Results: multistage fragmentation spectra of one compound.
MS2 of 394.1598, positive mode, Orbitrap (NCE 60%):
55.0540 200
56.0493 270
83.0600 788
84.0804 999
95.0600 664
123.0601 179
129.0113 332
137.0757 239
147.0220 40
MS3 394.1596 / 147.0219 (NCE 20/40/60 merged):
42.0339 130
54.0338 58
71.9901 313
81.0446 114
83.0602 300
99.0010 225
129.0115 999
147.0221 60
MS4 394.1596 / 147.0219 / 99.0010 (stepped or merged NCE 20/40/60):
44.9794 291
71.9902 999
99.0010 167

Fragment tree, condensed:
C19H25FN3O3S+, minus C15H18FNO gives C4H7N2O2S+, minus CH4O2 gives C3H3N2S+
How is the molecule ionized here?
[M+H]+
What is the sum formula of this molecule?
C19H24FN3O3S
Identify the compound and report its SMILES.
Cc1cc(CCC(=O)N2CCC(S(=O)(=O)c3nccn3C)CC2)ccc1F
